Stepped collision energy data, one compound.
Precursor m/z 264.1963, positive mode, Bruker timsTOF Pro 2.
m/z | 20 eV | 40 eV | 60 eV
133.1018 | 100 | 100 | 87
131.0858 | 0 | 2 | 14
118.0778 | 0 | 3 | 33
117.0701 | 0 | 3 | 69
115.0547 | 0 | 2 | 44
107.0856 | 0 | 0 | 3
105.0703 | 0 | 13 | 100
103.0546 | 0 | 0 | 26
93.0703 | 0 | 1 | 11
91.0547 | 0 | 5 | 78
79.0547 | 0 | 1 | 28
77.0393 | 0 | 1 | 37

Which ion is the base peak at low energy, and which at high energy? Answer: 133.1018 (C10H13+) and 105.0703 (C8H9+), respectively.
{"adduct": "[M+H]+", "formula": "C16H25NO2", "smiles": "Cc1cc(C)c(CNCC2(O)CCOCC2)c(C)c1", "name": "4-({[(2,4,6-trimethylphenyl)methyl]amino}methyl)oxan-4-ol"}
